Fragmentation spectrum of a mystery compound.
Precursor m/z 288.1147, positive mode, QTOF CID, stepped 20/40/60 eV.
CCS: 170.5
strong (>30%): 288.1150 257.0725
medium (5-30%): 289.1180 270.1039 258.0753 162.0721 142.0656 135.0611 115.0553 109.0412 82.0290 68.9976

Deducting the [M+H]+ adduct from the precursor gives 288.1147 - 1.0073 = 287.1074 Da.
Neutral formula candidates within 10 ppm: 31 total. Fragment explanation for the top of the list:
C15H14FN3O2 +1.5 ppm, 90%
C12H15F2N3O3 -2.5 ppm, 85%
C13H19FNO3P -4.3 ppm, 78%
C8H11F2N9O +6.8 ppm, 82%
C10H17N5O3S +7.7 ppm, 81%
Record: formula C15H14FN3O2; mass accuracy +1.5 ppm; RDBE 10; chosen by fragment support.
Fragment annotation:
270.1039 C15H13FN3O+, loss of water (H2O)
257.0725 C14H10FN2O2+, loss of methylamine (CH5N)
135.0611 C9H8F+, loss of C6H7N3O2
Substructures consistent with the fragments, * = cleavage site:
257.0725 *C(=O)c1cnc(C=Cc2cc(C)ccc2F)[nH]c1=O
135.0611 *C=Cc1cc(C)ccc1F
Spectrum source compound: c1(C(=O)NC)cnc(C=Cc2cc(C)ccc2F)[nH]c1=O, C15H14FN3O2.
